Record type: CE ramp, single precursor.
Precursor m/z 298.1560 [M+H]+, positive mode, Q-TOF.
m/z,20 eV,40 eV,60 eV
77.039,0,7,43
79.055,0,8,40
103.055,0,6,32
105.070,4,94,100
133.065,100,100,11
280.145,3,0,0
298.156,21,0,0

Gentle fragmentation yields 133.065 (C9H9O+) as the main ion, while stronger fragmentation makes 105.070 (C8H9+) the main ion.
FRAGMENTS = 133.065 C9H9O+; 105.070 C8H9+; 103.055 C8H7+; 77.039 C6H5+
FORMULA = C17H19N3O2
SMILES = Cc1cccc(C(=O)NCc2cc(=O)[nH]c(C3CC3)n2)c1C
NAME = N-[(2-cyclopropyl-6-oxo-1,6-dihydropyrimidin-4-yl)methyl]-2,3-dimethylbenzamide
